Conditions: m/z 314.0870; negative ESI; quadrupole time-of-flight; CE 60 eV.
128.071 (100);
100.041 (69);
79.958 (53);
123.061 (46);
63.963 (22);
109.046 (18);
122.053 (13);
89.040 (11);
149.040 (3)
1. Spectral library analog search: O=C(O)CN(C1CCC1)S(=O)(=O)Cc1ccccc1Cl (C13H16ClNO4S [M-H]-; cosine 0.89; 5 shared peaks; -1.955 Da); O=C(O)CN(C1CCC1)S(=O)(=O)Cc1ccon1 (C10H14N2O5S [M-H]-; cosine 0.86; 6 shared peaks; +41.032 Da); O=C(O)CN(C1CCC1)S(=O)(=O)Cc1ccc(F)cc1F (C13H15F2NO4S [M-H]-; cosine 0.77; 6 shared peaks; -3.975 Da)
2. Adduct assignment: [M-H]-
3. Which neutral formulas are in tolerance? C14H18FNO4S (+0.7 ppm), C14H21NO3S2 (-6.4 ppm), C10H11F6N5 (+7.7 ppm); 45 CHNOPSFCl formulas within 10 ppm
4. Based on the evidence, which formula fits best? C14H18FNO4S
5. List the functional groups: carboxylic acid, sulfonamide, benzene ring, aryl fluoride
6. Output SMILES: Cc1ccc(CS(=O)(=O)N(CC(=O)O)C2CCC2)cc1F
